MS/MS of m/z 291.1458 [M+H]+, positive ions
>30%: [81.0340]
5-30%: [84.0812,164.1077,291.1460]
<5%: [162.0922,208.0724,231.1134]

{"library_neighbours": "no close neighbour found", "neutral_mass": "290.1379", "candidate_formulas": "C14H18N4O3 (+2.2 ppm), C12H23N2O4P (-3.5 ppm), C9H18F4N4O2 (+6.7 ppm), C13H22O7 (+6.8 ppm); 18 CHNOPSFCl formulas within 10 ppm", "formula": "C14H18N4O3", "fragments": "164.1077 C10H14NO+; 84.0812 C5H10N+; 81.0340 C5H5O+", "smiles": "COC(=O)c1cn(C2CCN(Cc3ccco3)CC2)nn1", "instrument": "Bruker timsTOF Pro 2", "collision_energy": "20/40/60 eV combined", "ccs": "168.5"}
